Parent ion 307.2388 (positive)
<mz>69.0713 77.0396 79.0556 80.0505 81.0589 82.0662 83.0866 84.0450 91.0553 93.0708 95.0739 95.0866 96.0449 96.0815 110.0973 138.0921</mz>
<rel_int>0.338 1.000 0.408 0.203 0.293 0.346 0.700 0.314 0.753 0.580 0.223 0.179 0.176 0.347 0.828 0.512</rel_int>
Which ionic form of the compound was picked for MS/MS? [M+H]+
Computed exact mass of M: 306.2307
Formula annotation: C18H30N2O2
Assign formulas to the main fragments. 110.0973 C7H12N+; 91.0553 C7H7+; 77.0396 C6H5+
SMILES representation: CC1CC(C(=O)NC2CCC(=O)NC2C2CC2)CC(C)(C)C1
Instrument: Bruker timsTOF Pro 2
Energy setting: 60 eV
Collision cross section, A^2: 187.0
